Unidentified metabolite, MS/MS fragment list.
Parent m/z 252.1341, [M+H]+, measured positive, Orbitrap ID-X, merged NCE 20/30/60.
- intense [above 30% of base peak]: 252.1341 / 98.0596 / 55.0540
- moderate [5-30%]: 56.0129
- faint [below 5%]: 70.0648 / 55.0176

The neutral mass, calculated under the [M+H]+ assumption, is 252.1341 - 1.0073 = 251.1268 Da.
Candidates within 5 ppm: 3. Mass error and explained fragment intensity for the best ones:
C10H19F2N3S +0.2 ppm, 34%
C12H17N3O3 -0.7 ppm, 100%
C7H18ClN7O +2.7 ppm, 100%
Parsimony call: C12H17N3O3 (-0.7 ppm, RDBE 6) beats C7H18ClN7O, which covers the fragments equally but needs more heteroatom kinds.
Explained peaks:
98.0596 C5H8NO+, loss of C7H10N2O2
56.0129 C2H2NO+, loss of C10H16N2O2
55.0540 C4H7+, loss of C8H11N3O3
Fragmentation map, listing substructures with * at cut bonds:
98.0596 *C(=O)N1CCCC1
55.0540 *CCCC*
Final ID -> C1CCN(C(=O)c2nnc(C3CCOCC3)o2)C1 | C12H17N3O3
Heads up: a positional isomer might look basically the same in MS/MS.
